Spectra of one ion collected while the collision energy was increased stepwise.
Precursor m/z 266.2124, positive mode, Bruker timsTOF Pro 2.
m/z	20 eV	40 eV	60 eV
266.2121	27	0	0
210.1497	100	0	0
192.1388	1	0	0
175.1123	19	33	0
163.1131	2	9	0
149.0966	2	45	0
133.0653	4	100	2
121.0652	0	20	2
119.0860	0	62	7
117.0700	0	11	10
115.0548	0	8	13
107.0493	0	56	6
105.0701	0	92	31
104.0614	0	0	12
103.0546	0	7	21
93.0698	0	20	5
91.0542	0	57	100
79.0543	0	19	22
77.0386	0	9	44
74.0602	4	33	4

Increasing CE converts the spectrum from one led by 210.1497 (C12H20NO2+) to one led by 91.0542 (C7H7+).
{"adduct": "[M+H]+", "fragments": "210.1497 C12H20NO2+, 175.1123 C12H15O+, 149.0966 C10H13O+, 133.0653 C9H9O+, 121.0652 C8H9O+, 119.0860 C9H11+, 117.0700 C9H9+, 115.0548 C9H7+", "formula": "C16H27NO2", "smiles": "CC(C)c1ccc(OCC(O)CNC(C)(C)C)cc1"}
